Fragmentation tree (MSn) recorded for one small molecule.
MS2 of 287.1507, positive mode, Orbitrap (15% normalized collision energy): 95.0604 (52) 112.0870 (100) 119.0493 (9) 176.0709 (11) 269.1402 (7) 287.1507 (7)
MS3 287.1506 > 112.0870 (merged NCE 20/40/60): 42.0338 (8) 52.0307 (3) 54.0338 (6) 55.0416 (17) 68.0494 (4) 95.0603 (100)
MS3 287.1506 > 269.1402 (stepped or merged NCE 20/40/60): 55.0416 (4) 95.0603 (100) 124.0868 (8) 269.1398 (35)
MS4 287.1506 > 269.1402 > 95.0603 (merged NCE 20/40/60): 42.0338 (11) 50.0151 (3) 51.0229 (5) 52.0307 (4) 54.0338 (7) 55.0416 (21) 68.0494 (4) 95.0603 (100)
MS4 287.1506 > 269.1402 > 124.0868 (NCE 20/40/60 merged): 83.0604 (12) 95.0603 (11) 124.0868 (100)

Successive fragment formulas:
C15H19N4O2+ -(C10H9NO2)-> C5H10N3+
C15H19N4O2+ -(H2O)-> C15H17N4O+ -(C10H10N2O)-> C5H7N2+
C15H19N4O2+ -(H2O)-> C15H17N4O+ -(C9H7NO)-> C6H10N3+
{"adduct": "[M+H]+", "formula": "C15H18N4O2", "smiles": "Cc1ccc(C(=O)NCC(=O)NCc2ccn(C)n2)cc1"}
